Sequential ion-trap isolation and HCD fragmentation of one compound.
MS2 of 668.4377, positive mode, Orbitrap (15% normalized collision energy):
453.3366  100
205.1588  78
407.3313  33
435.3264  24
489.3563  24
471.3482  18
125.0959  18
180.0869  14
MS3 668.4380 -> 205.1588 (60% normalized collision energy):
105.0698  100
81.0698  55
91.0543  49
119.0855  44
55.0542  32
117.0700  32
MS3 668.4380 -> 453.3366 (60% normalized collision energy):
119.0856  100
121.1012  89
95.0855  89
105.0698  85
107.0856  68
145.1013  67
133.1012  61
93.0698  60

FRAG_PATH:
C36H62NO10+ -(C22H41NO9)-> C14H21O+
C36H62NO10+ -(C6H17NO7)-> C30H45O3+
What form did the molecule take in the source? [M+NH4]+. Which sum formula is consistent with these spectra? C36H58O10. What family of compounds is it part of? Terpene glycosides. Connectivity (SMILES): CC1(C)CCC2(C(=O)OC3OC(CO)C(O)C(O)C3O)CCC3(C)C(=CCC4C5(C)CC(O)C(O)C(C)(CO)C5CCC43C)C2C1. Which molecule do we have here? Arjunglucoside II.
